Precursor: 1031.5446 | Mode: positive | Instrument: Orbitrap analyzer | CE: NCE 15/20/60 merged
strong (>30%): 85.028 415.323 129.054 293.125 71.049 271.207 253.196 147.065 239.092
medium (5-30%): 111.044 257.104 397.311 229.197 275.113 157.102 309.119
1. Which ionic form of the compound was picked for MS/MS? [M+H]+
2. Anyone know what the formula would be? C51H82O21
3. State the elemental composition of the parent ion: C51H83O21+
4. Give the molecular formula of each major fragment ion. 147.065 C6H11O4+; 129.054 C6H9O3+; 111.044 C6H7O2+; 85.028 C4H5O2+; 71.049 C4H7O+
5. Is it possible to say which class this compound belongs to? Steroidal glycosides
6. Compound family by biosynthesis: Terpenoids; Steroids
7. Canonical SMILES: CC1=C(CCC(C)COC2OC(CO)C(O)C(O)C2O)OC2CC3C4CC=C5CC(OC6OC(CO)C(OC7OC(C)C(O)C(O)C7O)C(O)C6OC6OC(C)C(O)C(O)C6O)CCC5(C)C4CCC3(C)C12
8. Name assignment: Pseudoprotodioscin
9. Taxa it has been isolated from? Smilax china, Dioscorea panthaica and 9 more
